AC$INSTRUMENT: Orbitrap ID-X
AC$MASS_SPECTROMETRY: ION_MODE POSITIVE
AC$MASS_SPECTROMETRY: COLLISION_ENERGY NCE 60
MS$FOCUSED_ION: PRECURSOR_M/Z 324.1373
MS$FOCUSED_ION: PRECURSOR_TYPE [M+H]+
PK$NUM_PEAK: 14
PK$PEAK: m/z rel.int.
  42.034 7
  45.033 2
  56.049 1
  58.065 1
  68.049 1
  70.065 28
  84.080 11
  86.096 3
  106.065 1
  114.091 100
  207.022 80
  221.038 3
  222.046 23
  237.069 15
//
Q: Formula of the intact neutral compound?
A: C15H21N3O3S
Q: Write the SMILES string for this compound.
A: COc1ccc(OC)c2sc(NCCN3CCOCC3)nc12
